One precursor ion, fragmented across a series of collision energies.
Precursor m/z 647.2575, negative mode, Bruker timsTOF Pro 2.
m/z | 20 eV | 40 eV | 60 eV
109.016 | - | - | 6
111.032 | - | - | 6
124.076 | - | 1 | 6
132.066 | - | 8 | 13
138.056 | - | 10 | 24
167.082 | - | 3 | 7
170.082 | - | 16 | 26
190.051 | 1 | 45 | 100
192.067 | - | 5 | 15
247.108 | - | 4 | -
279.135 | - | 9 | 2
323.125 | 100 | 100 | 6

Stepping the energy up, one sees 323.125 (C15H19N2O6-) lose its lead to 190.051 (C10H8NO3-).
How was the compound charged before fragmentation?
[2M-H]-
Fragment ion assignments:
323.125 C15H19N2O6-, 192.067 C10H10NO3-, 190.051 C10H8NO3-, 170.082 C8H12NO3-, 138.056 C7H8NO2-, 132.066 C5H10NO3-
Formula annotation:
C15H20N2O6
Annotation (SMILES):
COCCN(CC(=O)O)C(=O)C1CC(=O)N(Cc2ccco2)C1
